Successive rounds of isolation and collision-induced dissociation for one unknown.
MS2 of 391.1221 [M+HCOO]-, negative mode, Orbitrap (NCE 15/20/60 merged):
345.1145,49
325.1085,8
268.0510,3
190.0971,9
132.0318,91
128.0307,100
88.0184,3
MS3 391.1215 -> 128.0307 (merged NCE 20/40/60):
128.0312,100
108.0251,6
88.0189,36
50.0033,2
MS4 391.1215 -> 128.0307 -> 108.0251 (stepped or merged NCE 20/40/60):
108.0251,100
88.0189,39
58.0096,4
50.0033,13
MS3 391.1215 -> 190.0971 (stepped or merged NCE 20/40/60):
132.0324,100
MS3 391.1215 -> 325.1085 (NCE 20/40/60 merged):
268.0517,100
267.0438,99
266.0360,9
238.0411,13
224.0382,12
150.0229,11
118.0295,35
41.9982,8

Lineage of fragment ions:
C18H17F2N4O4- -(C8H5F2NO3)-> C10H12N3O-
C18H17F2N4O4- -(CH3FO2)-> C17H14FN4O2-
1. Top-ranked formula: C17H16F2N4O2
2. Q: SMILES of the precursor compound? CN(C)Cc1noc2ccc(NC(=O)Nc3c(F)cccc3F)cc12
